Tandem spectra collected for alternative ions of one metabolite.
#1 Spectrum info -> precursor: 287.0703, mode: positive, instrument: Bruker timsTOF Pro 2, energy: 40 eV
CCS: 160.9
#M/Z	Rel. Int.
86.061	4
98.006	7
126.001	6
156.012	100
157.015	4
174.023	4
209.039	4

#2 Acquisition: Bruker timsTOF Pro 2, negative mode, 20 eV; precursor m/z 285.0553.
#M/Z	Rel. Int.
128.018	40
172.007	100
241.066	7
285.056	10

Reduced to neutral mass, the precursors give 286.0630 from 287.0703 as [M+H]+; 286.0626 from 285.0553 as [M-H]-.
Which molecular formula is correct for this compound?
C11H14N2O5S
Fragment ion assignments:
from the [M-H]- precursor, 241.066 C10H13N2O3S-, 128.018 C5H6NOS-
Structure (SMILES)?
COCc1nc(C(=O)N2CCOCC2C(=O)O)cs1
